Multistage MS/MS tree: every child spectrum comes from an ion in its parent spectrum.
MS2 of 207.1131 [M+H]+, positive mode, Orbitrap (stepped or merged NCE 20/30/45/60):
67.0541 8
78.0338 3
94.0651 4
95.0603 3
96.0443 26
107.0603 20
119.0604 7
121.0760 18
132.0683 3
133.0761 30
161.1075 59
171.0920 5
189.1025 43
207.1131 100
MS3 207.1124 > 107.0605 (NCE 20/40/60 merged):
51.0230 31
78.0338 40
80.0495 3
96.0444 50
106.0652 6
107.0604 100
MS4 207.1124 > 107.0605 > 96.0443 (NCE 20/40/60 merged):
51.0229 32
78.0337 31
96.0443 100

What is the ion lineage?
C11H15N2O2+ -(C5H8O2)-> C6H7N2+
Question: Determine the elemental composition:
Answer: C11H14N2O2
Question: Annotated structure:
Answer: O=C(O)C1CCCN(c2ccccn2)C1
